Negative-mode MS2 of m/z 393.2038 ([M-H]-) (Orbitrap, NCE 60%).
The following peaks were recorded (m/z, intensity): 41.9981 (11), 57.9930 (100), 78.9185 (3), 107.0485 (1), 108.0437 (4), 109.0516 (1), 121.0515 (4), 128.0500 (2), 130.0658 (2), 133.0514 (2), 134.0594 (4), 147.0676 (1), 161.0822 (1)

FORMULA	C21H26N6O2
NAME	Quisinostat
SMILES	Cn1cc(CNCC2CCN(c3ncc(C(=O)NO)cn3)CC2)c2ccccc21
